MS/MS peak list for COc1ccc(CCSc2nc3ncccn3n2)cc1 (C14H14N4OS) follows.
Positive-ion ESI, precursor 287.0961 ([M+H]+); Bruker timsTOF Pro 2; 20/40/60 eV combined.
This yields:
intense (above 30% of base peak): m/z 135.0810,105.0703
moderate (5-30%): m/z 77.0390,103.0546,287.0968,79.0545,91.0546,120.0574
CCS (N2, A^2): 156.3
